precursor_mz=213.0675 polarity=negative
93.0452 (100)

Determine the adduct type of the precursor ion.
[M-H]-
Predicted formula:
C12H10N2O2
What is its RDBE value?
9
Does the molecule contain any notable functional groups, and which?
carboxylic acid, aniline nitrogen, benzene ring, pyridine
Structure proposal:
c1cc(Nc2cccc(C(=O)O)c2)ccn1
Which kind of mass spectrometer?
Orbitrap ID-X
CE:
NCE 60
